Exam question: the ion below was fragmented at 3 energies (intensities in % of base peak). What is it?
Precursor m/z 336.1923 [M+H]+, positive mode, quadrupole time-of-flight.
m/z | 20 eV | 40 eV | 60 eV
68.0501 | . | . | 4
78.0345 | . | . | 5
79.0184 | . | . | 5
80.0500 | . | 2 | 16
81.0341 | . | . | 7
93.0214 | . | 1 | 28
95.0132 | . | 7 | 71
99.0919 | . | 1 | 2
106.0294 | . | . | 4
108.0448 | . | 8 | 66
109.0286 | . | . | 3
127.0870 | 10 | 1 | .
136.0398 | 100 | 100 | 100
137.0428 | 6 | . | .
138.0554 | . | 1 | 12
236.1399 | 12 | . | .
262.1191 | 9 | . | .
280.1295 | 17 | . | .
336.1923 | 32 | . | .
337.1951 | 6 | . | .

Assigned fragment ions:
280.1295 C13H18N3O4+; 236.1399 C12H18N3O2+; 138.0554 C7H8NO2+; 136.0398 C7H6NO2+; 108.0448 C6H6NO+; 95.0132 C5H3O2+; 93.0214 C5H3NO+; 80.0500 C5H6N+
Deduce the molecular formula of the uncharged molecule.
C17H25N3O4
Connectivity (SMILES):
COc1ccc(C(=O)N2CCCN(C(=O)OCC(C)C)CC2)cn1
